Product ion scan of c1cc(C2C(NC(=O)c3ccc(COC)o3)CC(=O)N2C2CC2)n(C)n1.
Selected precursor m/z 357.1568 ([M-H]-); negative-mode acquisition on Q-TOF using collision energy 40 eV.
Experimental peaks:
| m/z | rel. int. | ion |
|---|---|---|
| 217.110 | 172 | C11H13N4O- |
| 206.044 | 80 | C10H8NO4- |
| 202.099 | 744 | C11H12N3O- |
| 187.075 | 195 |  |
| 176.035 | 38 | C9H6NO3- |
| 174.068 | 142 | C9H8N3O- |
| 162.067 | 66 | C8H8N3O- |
| 161.059 | 276 |  |
| 160.051 | 23 | C8H6N3O- |
| 159.044 | 32 |  |
| 154.051 | 111 | C7H8NO3- |
| 146.072 | 37 | C8H8N3- |
| 146.036 | 23 | C7H4N3O- |
| 136.041 | 141 | C7H6NO2- |
| 132.057 | 27 | C7H6N3- |
| 118.030 | 28 | C7H4NO- |
| 111.045 | 999 | C6H7O2- |
| 65.999 | 23 | C3NO- |
